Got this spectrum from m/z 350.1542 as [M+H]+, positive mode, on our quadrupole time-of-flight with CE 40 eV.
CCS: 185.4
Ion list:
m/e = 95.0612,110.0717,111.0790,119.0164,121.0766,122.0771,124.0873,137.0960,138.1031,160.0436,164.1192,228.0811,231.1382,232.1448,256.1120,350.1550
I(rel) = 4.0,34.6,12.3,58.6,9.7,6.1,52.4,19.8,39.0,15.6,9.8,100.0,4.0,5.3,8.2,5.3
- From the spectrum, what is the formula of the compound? C17H23N3O3S
- Proposed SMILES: Cc1nn(C2CCS(=O)(=O)C2)c(C)c1NCCOc1ccccc1
